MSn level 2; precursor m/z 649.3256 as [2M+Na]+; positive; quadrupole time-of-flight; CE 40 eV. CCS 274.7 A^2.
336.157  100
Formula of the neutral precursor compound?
C19H23NO3
